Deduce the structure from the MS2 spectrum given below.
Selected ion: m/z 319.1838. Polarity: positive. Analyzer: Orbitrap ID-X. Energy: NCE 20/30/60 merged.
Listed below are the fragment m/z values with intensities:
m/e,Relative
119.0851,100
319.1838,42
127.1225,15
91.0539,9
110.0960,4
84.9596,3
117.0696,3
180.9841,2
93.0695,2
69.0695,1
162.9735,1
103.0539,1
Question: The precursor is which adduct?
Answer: [M+H]+
Question: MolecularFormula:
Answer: C18H26N2OS
Question: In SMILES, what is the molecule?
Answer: Cc1cc(C)cc(CSCC(=O)NN=C2CCCCCC2)c1
Question: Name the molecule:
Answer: N'-cycloheptylidene-2-[(3,5-dimethylbenzyl)sulfanyl]acetohydrazide
